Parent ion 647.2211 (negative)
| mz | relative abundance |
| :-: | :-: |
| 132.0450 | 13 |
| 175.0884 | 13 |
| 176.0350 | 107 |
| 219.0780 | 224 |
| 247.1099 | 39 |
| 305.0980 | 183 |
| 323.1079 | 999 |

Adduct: [2M-H]-
Neutral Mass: 324.1144
Formula: C15H20N2O4S
Fragments: 247.1099 C13H15N2O3-, 219.0780 C11H11N2O3-, 176.0350 C9H6NO3-
Smiles: CC1CN(C(=O)NCc2cccc(C(=O)O)c2)CCS(=O)C1
Instrument: Bruker timsTOF Pro 2
Collision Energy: 40 eV
Ccs: 246.8
